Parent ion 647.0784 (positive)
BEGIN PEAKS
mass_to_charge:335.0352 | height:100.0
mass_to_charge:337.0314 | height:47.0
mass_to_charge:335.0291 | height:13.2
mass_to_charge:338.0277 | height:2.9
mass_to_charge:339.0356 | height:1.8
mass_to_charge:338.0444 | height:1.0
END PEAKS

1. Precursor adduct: [2M+Na]+
2. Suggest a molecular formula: C12H13ClN4O2S
3. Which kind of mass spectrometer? Bruker timsTOF Pro 2
4. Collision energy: 20 eV
5. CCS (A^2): 235.9
